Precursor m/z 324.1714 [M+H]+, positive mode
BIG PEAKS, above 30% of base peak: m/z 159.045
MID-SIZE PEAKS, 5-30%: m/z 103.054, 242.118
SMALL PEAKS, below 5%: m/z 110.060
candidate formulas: C19H21N3O2 (+2.3 ppm), C9H19F2N9O2 (+3.5 ppm), C15H27ClFNO3 (-6.9 ppm), C12H26FN5S2 (+8.5 ppm), C14H19F2N7 (-8.9 ppm); 28 CHNOPSFCl formulas within 10 ppm
formula: C19H21N3O2
fragments: 242.118 C15H16NO2+; 159.045 C10H7O2+; 103.054 C8H7+
smiles: O=C(c1cc2cc(C)ccc2o1)N1CCCC(n2ccnc2C)C1
instrument: Bruker timsTOF Pro 2
collision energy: 40 eV
ccs: 183.6
